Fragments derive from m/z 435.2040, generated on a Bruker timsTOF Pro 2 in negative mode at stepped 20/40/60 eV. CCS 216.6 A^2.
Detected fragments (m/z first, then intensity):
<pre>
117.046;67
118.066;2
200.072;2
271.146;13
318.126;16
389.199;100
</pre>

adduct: [M+HCOO]-
formula: C23H26N4O2
smiles: C1(C(=O)NCc2ccc(Cn3cnc4ccccc43)cc2)CC(=O)N(C(C)C)C1
